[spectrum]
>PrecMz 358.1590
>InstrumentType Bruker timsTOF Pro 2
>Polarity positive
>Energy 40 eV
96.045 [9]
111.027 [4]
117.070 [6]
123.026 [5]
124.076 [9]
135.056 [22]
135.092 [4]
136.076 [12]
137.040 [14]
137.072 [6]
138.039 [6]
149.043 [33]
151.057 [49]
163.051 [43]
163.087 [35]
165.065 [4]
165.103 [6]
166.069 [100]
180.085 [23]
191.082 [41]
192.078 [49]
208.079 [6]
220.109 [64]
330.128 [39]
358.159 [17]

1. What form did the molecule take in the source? [M+H]+
2. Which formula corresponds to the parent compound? C19H23N3O2S
3. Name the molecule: 6-cyclobutyl-3-(2-{4-ethyl-4H,5H,6H,7H-thieno[3,2-c]pyridin-5-yl}-2-oxoethyl)-3,4-dihydropyrimidin-4-one
4. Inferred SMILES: CCC1c2ccsc2CCN1C(=O)Cn1cnc(C2CCC2)cc1=O
